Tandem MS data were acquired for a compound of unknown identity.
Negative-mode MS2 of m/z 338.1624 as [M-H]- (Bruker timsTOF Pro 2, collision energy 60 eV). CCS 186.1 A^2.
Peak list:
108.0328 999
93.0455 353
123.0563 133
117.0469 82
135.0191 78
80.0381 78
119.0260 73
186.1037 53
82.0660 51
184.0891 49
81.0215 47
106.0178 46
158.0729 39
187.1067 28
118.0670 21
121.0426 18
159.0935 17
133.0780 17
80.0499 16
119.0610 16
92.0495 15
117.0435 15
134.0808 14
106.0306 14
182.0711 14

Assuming [M-H]-, what neutral mass results? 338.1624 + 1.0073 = 339.1697 Da.
Elemental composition C18H21N5O2 (+0.4 ppm, RDBE 11), picked from 31 formulas within 10 ppm.
How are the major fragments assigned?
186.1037 C11H12N3-, loss of C7H8N2O2
135.0191 C6H3N2O2-, loss of C12H17N3
123.0563 C6H7N2O-, loss of C12H13N3O
119.0260 C6H3N2O-, loss of C12H17N3O
117.0469 C7H5N2-, loss of C11H15N3O2
93.0455 C5H5N2-, loss of C13H15N3O2
80.0381 C4H4N2-, loss of C14H16N3O2
Which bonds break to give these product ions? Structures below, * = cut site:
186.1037 *N1Cc2cccnc2N2CCCC2C1
135.0191 *Oc1cncc(NC(*)=O)c1
123.0563 *Nc1cncc(OC)c1
119.0260 *C(=O)Nc1cncc(*)c1
Annotation: COc1cncc(NC(=O)N2Cc3cccnc3N3CCCC3C2)c1, C18H21N5O2
